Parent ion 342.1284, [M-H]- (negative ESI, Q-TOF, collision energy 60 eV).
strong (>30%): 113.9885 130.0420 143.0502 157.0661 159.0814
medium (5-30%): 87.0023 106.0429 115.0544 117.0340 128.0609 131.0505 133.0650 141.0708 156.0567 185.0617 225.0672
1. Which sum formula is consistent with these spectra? C18H21N3O2S
2. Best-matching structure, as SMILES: CC(C)c1nnc(CNC(=O)C2CC23CCOc2ccccc23)s1
